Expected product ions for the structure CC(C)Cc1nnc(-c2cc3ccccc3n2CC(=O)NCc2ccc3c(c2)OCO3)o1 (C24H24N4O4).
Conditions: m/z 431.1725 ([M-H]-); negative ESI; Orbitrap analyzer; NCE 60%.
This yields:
'41.9983': 15 [CNO-], '116.0508': 24 [C8H6N-], '141.0460': 100 [C9H5N2-], '142.0664': 68 [C10H8N-], '155.0742': 13
